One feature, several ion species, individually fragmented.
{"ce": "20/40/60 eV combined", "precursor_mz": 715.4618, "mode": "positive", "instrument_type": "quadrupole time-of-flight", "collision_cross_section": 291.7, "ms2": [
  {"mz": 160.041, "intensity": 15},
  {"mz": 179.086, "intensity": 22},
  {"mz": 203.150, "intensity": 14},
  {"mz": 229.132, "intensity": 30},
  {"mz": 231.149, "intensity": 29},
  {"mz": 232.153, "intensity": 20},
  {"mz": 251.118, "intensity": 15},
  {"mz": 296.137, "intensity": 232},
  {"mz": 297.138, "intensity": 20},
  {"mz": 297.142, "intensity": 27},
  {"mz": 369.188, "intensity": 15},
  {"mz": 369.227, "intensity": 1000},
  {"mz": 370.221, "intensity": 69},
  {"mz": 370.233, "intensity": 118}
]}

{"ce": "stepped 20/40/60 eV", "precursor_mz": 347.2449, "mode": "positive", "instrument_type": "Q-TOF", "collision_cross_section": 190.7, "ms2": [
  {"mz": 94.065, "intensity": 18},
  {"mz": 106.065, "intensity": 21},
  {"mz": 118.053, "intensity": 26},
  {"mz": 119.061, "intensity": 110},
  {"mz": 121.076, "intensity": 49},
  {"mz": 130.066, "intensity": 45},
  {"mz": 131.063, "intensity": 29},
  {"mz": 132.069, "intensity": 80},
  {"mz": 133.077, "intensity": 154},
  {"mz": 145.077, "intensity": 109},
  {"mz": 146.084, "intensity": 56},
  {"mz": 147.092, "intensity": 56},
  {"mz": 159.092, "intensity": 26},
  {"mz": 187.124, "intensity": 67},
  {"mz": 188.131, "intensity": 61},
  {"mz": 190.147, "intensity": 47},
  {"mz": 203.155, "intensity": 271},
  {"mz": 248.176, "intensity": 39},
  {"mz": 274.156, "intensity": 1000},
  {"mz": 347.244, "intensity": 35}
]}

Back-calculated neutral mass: 346.2363 from 715.4618 as [2M+Na]+; 346.2376 from 347.2449 as [M+H]+.
formula	C19H30N4O2
fragments	from the [M+H]+ precursor, 274.156 C15H20N3O2+; 203.155 C13H19N2+; 145.077 C9H9N2+; 133.077 C8H9N2+; 119.061 C7H7N2+
smiles	CC(C)CNC(=O)NC(=O)CNc1ccccc1N1CCCCCC1
